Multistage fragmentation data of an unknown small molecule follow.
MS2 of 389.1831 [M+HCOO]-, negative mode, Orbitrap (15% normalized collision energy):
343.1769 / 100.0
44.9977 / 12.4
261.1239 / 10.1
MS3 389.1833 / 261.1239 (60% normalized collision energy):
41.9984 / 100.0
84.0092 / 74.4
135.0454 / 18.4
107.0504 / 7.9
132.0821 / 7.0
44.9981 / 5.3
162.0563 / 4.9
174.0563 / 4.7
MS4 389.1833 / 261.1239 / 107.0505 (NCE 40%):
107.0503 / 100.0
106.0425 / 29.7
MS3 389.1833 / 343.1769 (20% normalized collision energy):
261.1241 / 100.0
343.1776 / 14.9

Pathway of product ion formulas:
C19H25N4O5-, minus C5H8N2O2 gives C14H17N2O3-
C19H25N4O5-, minus CH2O2 gives C18H23N4O3-
Question: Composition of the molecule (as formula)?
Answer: C18H24N4O3
Question: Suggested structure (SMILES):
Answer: c1cc(C(O)CNC(=O)c2ccc(N3CCOCC3)c(C)c2)n(C)n1
